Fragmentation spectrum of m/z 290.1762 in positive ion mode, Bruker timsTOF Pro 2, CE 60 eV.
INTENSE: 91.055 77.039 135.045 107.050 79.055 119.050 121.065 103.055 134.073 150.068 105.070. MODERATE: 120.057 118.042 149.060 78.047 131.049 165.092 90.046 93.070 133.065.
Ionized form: [M+H]+
Elemental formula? C17H23NO3
2D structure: COc1ccc(CCNC(=O)CC2C=CCC2)cc1OC
